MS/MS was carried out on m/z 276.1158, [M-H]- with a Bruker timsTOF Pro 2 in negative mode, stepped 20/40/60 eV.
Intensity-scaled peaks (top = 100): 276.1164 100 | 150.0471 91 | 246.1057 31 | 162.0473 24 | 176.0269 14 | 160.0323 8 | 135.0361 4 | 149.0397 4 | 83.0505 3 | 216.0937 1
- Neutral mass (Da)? 277.1227
- State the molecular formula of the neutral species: C14H16FN3O2
- How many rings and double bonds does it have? 8
- Which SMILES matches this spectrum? CC(C)C1(C(=O)Nc2nc3ccc(F)cc3[nH]2)COC1
